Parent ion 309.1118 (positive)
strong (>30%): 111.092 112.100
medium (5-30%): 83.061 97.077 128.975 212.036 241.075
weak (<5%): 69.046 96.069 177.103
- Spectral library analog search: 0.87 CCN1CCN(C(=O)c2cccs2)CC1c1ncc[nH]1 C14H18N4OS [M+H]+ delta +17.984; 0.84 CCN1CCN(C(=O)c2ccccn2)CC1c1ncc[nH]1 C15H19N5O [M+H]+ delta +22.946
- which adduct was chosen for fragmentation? [M+H]+
- Neutral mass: 308.1040
- Elemental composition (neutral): C14H17ClN4O2
- Name: 4-(5-chlorofuran-2-carbonyl)-1-ethyl-2-(1H-imidazol-2-yl)piperazine
- Proposed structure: CCN1CCN(C(=O)c2ccc(Cl)o2)CC1c1ncc[nH]1
- Which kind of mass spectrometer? Bruker timsTOF Pro 2
- Which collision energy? 40 eV
- Collision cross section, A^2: 168.6
